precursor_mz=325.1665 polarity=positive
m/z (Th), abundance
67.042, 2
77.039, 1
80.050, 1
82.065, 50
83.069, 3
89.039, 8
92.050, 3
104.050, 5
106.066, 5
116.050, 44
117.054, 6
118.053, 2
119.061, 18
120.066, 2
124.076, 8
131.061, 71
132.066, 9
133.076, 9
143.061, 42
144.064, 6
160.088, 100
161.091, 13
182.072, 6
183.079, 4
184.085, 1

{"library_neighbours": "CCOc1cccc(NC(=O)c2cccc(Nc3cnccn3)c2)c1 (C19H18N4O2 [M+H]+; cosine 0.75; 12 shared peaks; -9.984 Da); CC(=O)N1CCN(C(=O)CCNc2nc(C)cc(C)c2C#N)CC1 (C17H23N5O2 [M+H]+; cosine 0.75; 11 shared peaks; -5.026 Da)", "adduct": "[M+H]+", "candidate_formulas": "C18H20N4O2 (+1.8 ppm), C10H21F5N4O2 (+2.3 ppm), C10H24N6O4S (+3.9 ppm), C15H26F2O3S (+6.6 ppm), C16H30Cl2O2 (-9.4 ppm); 33 CHNOPSFCl formulas within 10 ppm", "formula": "C18H20N4O2", "groups": "amide, benzene ring, imidazole", "smiles": "Cc1noc(C)c1C(C)CC(=O)Nc1ccccc1-c1ncc[nH]1", "instrument": "Bruker timsTOF Pro 2", "collision_energy": "60 eV", "ccs": "171.9"}
